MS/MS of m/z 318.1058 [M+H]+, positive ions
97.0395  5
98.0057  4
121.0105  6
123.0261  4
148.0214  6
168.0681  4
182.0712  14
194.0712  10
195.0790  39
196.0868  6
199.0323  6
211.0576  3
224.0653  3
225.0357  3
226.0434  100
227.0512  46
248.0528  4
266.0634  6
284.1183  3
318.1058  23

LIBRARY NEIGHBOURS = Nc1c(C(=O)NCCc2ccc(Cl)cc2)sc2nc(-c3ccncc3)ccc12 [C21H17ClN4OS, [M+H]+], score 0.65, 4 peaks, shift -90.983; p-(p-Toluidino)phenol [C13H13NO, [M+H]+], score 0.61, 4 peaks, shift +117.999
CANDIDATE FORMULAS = C19H15N3S (-0.5 ppm), C16H16FN3OS (-4.1 ppm), C10H24ClN3O2S2 (-4.2 ppm); 28 CHNOPSFCl formulas within 5 ppm
FORMULA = C19H15N3S
FRAGMENTS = 227.0512 C12H9N3S+, 226.0434 C12H8N3S+, 225.0357 C12H7N3S+, 196.0868 C12H10N3+, 195.0790 C12H9N3+, 194.0712 C12H8N3+, 123.0261 C7H7S+, 121.0105 C7H5S+
RDBE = 14
SMILES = Cc1ccc(Sc2c(-c3ccccc3)nc3ncccn23)cc1
INSTRUMENT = Orbitrap ID-X
COLLISION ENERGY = NCE 60%
